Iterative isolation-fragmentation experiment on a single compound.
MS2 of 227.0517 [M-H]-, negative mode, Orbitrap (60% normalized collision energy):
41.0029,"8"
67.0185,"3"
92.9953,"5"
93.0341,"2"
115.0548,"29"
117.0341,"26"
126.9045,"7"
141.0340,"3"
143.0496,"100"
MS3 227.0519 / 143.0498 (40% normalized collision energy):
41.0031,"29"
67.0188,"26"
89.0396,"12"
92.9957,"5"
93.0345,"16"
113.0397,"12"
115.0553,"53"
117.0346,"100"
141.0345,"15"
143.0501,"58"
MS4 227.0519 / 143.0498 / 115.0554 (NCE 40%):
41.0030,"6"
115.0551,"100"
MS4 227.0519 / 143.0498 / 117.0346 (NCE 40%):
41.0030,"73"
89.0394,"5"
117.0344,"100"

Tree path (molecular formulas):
C11H9F2O3-, minus CH2F2O2 gives C10H7O-, minus CO gives C9H7-
C11H9F2O3-, minus CH2F2O2 gives C10H7O-, minus C2H2 gives C8H5O-
FORMULA: C11H10F2O3
SMILES: O=C(O)C1Cc2ccccc2OC1C(F)F
